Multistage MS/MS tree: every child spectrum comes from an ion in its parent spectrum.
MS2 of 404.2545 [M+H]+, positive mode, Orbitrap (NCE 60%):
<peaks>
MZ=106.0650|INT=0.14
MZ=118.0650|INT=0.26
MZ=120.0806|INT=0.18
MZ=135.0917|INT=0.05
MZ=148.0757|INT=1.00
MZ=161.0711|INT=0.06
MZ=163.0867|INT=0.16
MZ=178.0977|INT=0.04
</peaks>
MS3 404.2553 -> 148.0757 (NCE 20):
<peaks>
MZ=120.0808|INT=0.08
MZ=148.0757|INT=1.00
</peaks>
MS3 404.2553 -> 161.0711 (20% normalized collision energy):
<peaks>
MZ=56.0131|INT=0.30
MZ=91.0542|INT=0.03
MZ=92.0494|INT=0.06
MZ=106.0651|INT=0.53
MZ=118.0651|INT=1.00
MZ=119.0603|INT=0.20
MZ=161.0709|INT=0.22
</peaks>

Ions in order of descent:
C22H34N3O4+ -(C13H24N2O3)-> C9H10NO+
C22H34N3O4+ -(C13H25NO3)-> C9H9N2O+
Question: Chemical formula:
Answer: C22H33N3O4
Question: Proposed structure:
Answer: O=C(CCc1ccc(CNC(C(=O)OC2CCCC2)C2CCCCC2)cn1)NO
Question: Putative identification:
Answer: HDAC-IN-3
